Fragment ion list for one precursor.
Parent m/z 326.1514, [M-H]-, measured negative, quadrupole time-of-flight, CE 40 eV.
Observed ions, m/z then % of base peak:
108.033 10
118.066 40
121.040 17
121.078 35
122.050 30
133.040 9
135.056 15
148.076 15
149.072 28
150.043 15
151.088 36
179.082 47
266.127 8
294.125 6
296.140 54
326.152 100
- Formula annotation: C18H21N3O3
- Report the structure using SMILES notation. O=C(c1c[nH]nc1C1CCOCC1)N1CC(CO)c2ccccc21
